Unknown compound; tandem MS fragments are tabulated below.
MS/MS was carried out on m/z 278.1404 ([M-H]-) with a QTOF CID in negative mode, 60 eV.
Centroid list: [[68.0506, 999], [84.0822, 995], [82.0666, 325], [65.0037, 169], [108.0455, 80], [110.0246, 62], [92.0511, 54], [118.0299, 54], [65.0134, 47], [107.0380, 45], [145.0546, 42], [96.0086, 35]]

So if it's [M-H]-, the molecule itself is 278.1404 + 1.0073 = 279.1477 Da.
My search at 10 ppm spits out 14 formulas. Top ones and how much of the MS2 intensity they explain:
C8H21N7O2S -0.2 ppm, 98%
C15H21NO4 +2.2 ppm, 100%
C9H22N5O3P +5.9 ppm, 98%
C13H18FN5O -6.7 ppm, 100%
C8H18FN7O3 +7.7 ppm, 98%
Result: C15H21NO4 (+2.2 ppm, RDBE 6). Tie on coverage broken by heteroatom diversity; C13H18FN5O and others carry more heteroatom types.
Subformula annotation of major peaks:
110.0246 C5H4NO2-, loss of C10H16O2
84.0822 C5H10N-, loss of C10H10O4
82.0666 C5H8N-, loss of C10H12O4
68.0506 C4H6N-, loss of C11H14O4
65.0037 C4HO-, loss of C11H19NO3
Fragments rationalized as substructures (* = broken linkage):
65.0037 *c1coc(*)c1
Annotation: CC(C)N(C(=O)c1cc(C(=O)O)co1)C1CC(C)(C)C1, C15H21NO4
Isomeric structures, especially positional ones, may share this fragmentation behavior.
